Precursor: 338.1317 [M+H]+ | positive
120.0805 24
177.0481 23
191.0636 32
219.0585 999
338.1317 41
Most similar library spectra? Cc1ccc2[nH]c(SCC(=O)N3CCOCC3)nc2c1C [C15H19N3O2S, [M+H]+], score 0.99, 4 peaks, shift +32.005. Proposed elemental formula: C19H19N3OS. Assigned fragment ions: 219.0585 C11H11N2OS+, 191.0636 C10H11N2S+. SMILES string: Cc1cc2nc(SCC(=O)N3CCc4ccccc43)[nH]c2cc1C. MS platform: Orbitrap ID-X. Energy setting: NCE 30%.
